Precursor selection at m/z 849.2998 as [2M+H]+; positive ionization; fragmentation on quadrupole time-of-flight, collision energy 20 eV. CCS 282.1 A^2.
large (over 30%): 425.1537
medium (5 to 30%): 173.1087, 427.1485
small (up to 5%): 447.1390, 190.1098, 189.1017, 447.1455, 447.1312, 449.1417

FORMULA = C23H24N2O4S
PRECURSOR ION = C46H49N4O8S2+
FRAGMENTS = 173.1087 C11H13N2+
RDBE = 13
SMILES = CCOc1ccc(S(=O)(=O)N2CCCc3cccc(NC(C)=O)c32)c2ccccc12
